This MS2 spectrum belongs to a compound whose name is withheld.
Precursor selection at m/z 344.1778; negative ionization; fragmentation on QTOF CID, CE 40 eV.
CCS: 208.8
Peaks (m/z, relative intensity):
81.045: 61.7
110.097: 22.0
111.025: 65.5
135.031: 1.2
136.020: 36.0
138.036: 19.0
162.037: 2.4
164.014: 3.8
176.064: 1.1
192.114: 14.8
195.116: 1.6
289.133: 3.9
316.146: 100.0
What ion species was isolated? [M-H]-. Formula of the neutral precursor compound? C19H24FN3O2. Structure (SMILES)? CCC(CC)n1nc(C)cc1C(=O)NC1CCOc2ccc(F)cc21.
